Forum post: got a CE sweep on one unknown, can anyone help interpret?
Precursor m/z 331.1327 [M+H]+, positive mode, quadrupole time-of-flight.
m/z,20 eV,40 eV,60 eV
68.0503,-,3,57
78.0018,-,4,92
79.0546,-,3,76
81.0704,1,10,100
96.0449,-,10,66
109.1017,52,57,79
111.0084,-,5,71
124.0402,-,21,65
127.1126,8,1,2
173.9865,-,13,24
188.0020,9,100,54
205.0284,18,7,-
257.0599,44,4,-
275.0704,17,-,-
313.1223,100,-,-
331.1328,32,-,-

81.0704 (C6H9+) becomes the base peak at high energy, while 313.1223 (C14H21N2O4S+) holds that role at low energy.
Q: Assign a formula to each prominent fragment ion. 313.1223 C14H21N2O4S+; 275.0704 C10H15N2O5S+; 257.0599 C10H13N2O4S+; 188.0020 C6H6NO4S+; 173.9865 C5H4NO4S+; 124.0402 C6H6NO2+; 109.1017 C8H13+; 96.0449 C5H6NO+
Molecular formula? C14H22N2O5S
SMILES: CNS(=O)(=O)c1ccc(C(=O)NC2CC(C)(C)OC2(C)C)o1
Compound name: 5-(methylsulfamoyl)-N-(2,2,5,5-tetramethyloxolan-3-yl)furan-2-carboxamide
